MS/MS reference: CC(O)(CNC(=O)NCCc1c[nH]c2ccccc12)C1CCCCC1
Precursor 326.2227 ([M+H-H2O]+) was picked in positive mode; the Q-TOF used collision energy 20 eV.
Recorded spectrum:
<123.118, 0.03> = C9H15+,<132.081, 0.03> = C9H10N+,<140.144, 0.42> = C9H18N+,<144.082, 0.41> = C10H10N+,<161.108, 0.15> = C10H13N2+,<173.109, 0.05>,<187.087, 0.53> = C11H11N2O+,<204.113, 0.03> = C11H14N3O+,<216.114, 0.21> = C12H14N3O+,<326.223, 1.00> = C20H28N3O+
